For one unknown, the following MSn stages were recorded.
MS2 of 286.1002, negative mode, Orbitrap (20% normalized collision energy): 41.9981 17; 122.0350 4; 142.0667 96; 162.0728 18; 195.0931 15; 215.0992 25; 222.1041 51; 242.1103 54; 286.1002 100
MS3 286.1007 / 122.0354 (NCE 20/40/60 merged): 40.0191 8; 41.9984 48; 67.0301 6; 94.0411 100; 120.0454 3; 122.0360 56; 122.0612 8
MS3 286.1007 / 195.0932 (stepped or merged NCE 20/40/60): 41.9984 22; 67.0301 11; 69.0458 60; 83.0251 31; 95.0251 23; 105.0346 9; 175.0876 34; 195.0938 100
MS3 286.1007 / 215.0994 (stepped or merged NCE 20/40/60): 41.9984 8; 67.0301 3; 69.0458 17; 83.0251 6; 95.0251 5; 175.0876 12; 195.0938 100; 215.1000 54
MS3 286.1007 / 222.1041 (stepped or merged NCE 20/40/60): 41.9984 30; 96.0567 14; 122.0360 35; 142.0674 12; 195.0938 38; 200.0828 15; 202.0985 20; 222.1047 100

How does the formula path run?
C12H14F2N3O3-, minus C7H10F2O2 gives C5H4N3O-
C12H14F2N3O3-, minus C2H2FNO2 gives C10H12FN2O-
C12H14F2N3O3-, minus CHFO2 gives C11H13FN3O-
Which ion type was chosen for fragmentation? [M-H]-. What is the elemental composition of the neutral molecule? C12H15F2N3O3. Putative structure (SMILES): O=C(O)Cn1cc(NC(=O)C2CCC(F)(F)CC2)cn1.
